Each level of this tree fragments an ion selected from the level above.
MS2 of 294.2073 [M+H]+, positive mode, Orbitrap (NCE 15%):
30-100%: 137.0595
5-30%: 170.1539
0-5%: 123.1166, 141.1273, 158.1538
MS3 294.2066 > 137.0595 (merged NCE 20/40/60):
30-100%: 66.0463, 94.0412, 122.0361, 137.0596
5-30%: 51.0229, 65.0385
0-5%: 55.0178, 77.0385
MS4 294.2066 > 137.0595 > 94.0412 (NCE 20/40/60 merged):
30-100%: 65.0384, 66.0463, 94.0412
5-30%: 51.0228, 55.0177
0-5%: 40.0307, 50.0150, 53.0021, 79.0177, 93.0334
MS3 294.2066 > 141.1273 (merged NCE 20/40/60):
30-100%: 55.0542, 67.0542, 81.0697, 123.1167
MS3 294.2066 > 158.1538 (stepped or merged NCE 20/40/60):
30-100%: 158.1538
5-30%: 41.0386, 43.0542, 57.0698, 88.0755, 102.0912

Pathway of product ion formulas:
C17H28NO3+ -(C9H19NO)-> C8H9O2+ -(C2H3O)-> C6H6O+
C17H28NO3+ -(C8H11NO2)-> C9H17O+
C17H28NO3+ -(C8H8O2)-> C9H20NO+
- What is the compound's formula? C17H27NO3
- What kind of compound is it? Benzenoids / Phenols
- What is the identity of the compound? Nordihydrocapsaicin
- SMILES: COc1cc(CNC(=O)CCCCCC(C)C)ccc1O
- Genus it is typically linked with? Capsicum
